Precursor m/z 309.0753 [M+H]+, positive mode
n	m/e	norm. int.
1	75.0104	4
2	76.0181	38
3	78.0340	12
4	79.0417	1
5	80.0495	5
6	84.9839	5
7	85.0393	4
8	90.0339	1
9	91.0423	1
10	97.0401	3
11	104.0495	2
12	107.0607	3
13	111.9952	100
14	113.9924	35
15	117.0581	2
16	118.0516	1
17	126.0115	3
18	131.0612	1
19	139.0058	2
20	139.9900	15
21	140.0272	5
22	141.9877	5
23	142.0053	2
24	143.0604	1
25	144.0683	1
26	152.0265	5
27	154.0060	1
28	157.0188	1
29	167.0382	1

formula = C13H13ClN4O3
precursor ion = C13H14ClN4O3+
fragments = 139.9900 C6H3ClNO+, 111.9952 C5H3ClN+, 76.0181 C5H2N+
smiles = O=C(NC1COCC1Oc1cn[nH]c1)c1cncc(Cl)c1
instrument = Bruker timsTOF Pro 2
collision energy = 60 eV
ccs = 172.2
